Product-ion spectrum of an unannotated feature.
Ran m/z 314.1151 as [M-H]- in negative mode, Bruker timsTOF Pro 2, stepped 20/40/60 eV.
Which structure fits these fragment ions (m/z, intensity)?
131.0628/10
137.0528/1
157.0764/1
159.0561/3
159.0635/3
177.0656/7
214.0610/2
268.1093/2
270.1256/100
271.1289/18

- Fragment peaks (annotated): 270.1256 C15H16N3O2-, 159.0561 C9H7N2O-, 131.0628 C8H7N2-
- Neutral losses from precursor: CO2 (carbon dioxide) to 270.1256
- Formula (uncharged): C16H17N3O4
- Structural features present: carboxylic acid, amide, pyridine, piperidine, pyrimidine
- SMILES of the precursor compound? Cc1ccn2c(=O)c(C(=O)N3CCCCC3C(=O)O)cnc2c1
- Known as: 1-{8-methyl-4-oxo-4H-pyrido[1,2-a]pyrimidine-3-carbonyl}piperidine-2-carboxylic acid
